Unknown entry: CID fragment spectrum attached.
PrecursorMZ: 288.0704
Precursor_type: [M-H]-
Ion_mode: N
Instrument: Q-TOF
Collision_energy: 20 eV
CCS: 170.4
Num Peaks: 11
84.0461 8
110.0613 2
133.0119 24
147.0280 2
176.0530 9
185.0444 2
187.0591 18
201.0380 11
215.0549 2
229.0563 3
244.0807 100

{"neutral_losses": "CO2 (carbon dioxide) to 244.0807", "formula": "C15H15NO3S", "smiles": "CN(Cc1csc2ccccc12)C(=O)C1(C(=O)O)CC1", "name": "1-{[(1-benzothiophen-3-yl)methyl](methyl)carbamoyl}cyclopropane-1-carboxylic acid"}
